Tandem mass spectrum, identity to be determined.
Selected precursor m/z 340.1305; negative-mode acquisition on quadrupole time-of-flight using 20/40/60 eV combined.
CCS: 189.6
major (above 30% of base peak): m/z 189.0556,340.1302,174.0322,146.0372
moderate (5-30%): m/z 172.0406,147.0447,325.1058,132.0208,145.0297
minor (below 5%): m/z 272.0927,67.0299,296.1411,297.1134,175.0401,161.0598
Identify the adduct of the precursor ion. [M-H]-. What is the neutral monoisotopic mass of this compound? 341.1376. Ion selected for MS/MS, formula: C18H18N3O4-. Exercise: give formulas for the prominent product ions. 325.1058 C17H15N3O4-; 189.0556 C11H9O3-; 172.0406 C10H6NO2-; 147.0447 C9H7O2-; 145.0297 C9H5O2-. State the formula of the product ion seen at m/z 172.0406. C10H6NO2-. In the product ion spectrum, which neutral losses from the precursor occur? CH3 (a methyl radical) to 325.1058. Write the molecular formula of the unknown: C18H19N3O4. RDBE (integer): 11. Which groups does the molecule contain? amide, methoxy, benzene ring, imidazole. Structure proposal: c1c(OC)ccc2c(CC(=O)NCCCn3ccnc3)cc(=O)oc12.
